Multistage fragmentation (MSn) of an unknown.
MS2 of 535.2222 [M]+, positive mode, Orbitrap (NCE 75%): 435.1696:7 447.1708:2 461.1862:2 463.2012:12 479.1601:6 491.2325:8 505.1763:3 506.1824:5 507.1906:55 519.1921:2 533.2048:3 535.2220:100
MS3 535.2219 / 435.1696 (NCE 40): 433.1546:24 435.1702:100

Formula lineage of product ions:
C33H31N2O5+, minus C5H8O2 gives C28H23N2O3+
FORMULA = C33H31N2O5+
SMILES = O=C(O)c1ccc(C2=c3cc4c5c(c3Oc3c2cc2c6c3CCCN6CCC2)CCC[N+]=5CCC4)c(C(=O)O)c1
